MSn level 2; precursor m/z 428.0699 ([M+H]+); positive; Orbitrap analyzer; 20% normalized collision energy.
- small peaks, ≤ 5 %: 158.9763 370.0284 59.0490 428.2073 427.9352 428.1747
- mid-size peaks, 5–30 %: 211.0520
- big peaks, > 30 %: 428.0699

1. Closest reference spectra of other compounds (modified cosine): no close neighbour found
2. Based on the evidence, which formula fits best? C17H19Cl2N5O2S
3. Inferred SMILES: COCCn1c(SCc2ccc(Cl)cc2Cl)nnc1-c1cn(C)nc1OC
